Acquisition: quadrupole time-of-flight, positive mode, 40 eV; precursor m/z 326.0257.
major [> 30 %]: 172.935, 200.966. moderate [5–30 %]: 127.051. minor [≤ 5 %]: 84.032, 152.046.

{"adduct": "[M+H]+", "formula": "C11H12BrN5O2", "groups": "amide, methoxy, pyrazole, pyrimidine, aryl bromide", "smiles": "CCn1ncc(Br)c1C(=O)Nc1ncncc1OC", "name": "4-bromo-1-ethyl-N-(5-methoxypyrimidin-4-yl)-1H-pyrazole-5-carboxamide"}
